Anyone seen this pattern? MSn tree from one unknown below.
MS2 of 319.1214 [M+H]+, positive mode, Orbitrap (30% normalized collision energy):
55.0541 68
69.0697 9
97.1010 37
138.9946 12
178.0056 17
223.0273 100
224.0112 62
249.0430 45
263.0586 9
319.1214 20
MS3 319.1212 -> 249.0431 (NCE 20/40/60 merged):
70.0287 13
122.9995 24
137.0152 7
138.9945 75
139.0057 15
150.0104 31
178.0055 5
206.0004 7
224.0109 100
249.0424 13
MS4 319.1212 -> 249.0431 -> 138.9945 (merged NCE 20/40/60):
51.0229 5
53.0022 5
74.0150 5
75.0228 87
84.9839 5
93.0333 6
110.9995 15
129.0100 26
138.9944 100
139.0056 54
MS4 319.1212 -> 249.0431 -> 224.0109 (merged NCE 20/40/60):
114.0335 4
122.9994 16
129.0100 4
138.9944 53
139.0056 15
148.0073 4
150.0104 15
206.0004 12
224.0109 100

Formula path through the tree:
C17H20ClN2O2+ -(C5H10)-> C12H10ClN2O2+
Q: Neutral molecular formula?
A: C17H19ClN2O2
Q: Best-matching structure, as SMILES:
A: CC1CCCC(C)N1C(=O)c1cc(-c2ccccc2Cl)on1
